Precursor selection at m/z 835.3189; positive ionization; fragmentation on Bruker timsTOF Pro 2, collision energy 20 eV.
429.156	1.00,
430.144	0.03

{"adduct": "[2M+Na]+", "formula": "C22H22N4O4"}
